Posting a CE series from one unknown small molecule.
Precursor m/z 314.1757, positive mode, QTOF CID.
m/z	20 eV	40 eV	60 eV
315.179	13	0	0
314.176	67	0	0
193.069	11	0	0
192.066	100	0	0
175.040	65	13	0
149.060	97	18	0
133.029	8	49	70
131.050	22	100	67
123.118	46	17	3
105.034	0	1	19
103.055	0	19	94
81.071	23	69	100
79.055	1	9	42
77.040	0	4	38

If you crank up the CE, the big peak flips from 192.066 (C10H10NO3+) to 81.071 (C6H9+).
{"adduct": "[M+H]+", "fragments": "192.066 C10H10NO3+, 175.040 C10H7O3+, 149.060 C9H9O2+, 133.029 C8H5O2+, 131.050 C9H7O+, 123.118 C9H15+, 105.034 C7H5O+, 103.055 C8H7+", "formula": "C19H23NO3", "smiles": "CC(NC(=O)CC1OC(=O)c2ccccc21)C1CC2CCC1C2"}
